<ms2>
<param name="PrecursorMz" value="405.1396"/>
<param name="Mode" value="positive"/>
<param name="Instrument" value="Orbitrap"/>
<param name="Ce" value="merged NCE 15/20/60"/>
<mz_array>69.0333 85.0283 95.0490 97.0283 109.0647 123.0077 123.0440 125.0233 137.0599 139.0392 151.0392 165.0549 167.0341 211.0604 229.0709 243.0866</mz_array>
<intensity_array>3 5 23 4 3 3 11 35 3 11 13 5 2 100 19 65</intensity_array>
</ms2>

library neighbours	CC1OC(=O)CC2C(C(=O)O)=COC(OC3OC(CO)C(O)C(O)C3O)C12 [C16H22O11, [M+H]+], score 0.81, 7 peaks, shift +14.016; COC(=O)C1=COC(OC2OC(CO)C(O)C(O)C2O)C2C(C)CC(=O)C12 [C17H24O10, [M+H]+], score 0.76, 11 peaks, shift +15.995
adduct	[M+H]+
formula	C17H24O11
neutral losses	C6H10O5 (an anhydrohexose) to 243.0866
rdbe	6
class	Prenol lipids / Terpene glycosides
np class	Terpenoids / Monoterpenoids
name	Hastatoside
smiles	C1(OC2OC=C(C(=O)OC)C3(O)C(=O)CC(C)C23)OC(CO)C(O)C(O)C1O
main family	Verbenaceae
